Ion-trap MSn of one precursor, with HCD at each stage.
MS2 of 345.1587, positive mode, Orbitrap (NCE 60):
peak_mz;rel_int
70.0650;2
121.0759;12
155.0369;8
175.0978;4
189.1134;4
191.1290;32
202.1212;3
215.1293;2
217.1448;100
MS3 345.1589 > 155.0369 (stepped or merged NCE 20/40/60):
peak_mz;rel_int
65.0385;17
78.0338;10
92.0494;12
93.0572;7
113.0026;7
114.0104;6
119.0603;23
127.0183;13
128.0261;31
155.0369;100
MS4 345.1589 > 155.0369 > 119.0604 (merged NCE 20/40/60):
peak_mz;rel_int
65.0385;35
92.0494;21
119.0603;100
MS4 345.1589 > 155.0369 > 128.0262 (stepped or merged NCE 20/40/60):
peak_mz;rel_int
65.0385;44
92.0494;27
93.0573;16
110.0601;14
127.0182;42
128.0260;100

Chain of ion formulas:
C17H22ClN6+ -(C10H14N4)-> C7H8ClN2+ -(ClH)-> C7H7N2+
C17H22ClN6+ -(C10H14N4)-> C7H8ClN2+ -(CHN)-> C6H7ClN+
The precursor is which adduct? [M+H]+
What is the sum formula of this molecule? C17H21ClN6
Any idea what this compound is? 4-[4-(3-CHLOROPYRIDIN-4-YL)PIPERAZIN-1-YL]-6-(PYRROLIDIN-1-YL)PYRIMIDINE
Proposed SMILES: Clc1cnccc1N1CCN(c2cc(N3CCCC3)ncn2)CC1
